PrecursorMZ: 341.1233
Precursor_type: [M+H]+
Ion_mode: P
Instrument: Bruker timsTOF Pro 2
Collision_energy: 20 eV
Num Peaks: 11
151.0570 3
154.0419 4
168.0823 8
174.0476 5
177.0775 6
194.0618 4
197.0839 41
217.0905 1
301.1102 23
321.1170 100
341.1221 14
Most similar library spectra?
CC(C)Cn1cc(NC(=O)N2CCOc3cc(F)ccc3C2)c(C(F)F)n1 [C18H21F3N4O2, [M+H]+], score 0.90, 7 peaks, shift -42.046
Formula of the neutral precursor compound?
C15H15F3N4O2
Which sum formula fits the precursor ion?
C15H16F3N4O2+
Identify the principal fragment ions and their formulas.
321.1170 C15H15F2N4O2+; 301.1102 C15H14FN4O2+; 194.0618 C10H9FNO2+; 177.0775 C8H9N4O+; 174.0476 C6H6F2N3O+; 168.0823 C9H11FNO+
Parent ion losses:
FH (hydrogen fluoride) to 321.1170
Enter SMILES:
Cn1ncc(NC(=O)N2CCOc3cccc(F)c3C2)c1C(F)F
Title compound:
N-[5-(difluoromethyl)-1-methyl-1H-pyrazol-4-yl]-6-fluoro-2,3,4,5-tetrahydro-1,4-benzoxazepine-4-carboxamide
